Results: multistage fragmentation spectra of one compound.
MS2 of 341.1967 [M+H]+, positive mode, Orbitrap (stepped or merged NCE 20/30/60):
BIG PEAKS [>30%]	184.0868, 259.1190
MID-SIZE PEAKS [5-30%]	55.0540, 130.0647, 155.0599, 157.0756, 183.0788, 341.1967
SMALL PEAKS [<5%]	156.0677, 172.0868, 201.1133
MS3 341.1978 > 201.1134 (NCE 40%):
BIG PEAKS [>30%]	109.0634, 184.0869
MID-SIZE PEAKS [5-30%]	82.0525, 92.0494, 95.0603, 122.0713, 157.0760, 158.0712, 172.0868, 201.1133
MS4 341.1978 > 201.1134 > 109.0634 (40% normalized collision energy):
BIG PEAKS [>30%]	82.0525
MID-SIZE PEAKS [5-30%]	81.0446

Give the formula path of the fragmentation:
C19H25N4O2+ -(C8H12O2)-> C11H13N4+ -(C6H6N)-> C5H7N3+
{"formula": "C19H24N4O2", "smiles": "O=C(COC1CCCCC1)N1CCc2[nH]cnc2C1c1cccnc1"}
